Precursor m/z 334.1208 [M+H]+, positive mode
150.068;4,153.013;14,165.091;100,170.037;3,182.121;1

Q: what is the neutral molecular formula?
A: C16H19N3O3S
Q: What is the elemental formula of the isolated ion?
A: C16H20N3O3S+
Q: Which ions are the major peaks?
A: 165.091 C10H13O2+; 153.013 C6H5N2OS+
Q: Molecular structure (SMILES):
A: COc1ccc(OC)c(C(C)NC(=O)CSc2ncccn2)c1
Q: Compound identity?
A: N-[1-(2,5-dimethoxyphenyl)ethyl]-2-(pyrimidin-2-ylsulfanyl)acetamide
Q: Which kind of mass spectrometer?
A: Bruker timsTOF Pro 2
Q: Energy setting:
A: 20 eV
Q: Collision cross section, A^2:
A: 181.3
